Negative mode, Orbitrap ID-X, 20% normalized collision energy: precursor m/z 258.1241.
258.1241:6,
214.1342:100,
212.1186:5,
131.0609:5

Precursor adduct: [M-H]-. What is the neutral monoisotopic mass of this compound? 259.1321. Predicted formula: C14H17N3O2. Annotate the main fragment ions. 214.1342 C13H16N3-, 212.1186 C13H14N3-, 131.0609 C8H7N2-. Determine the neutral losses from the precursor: CO2 (carbon dioxide) to 214.1342; CH2O2 (formic acid (or H2O + CO)) to 212.1186. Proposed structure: CC(C)(C)c1cc(C(=O)O)nn1Cc1cccnc1.
